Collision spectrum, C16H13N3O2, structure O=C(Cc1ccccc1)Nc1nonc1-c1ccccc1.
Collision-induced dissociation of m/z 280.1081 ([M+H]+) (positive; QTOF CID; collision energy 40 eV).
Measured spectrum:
[91.055,1.00] <C7H7+>
[77.039,0.29] <C6H5+>
[120.045,0.08]
[105.034,0.06]
[103.042,0.03]
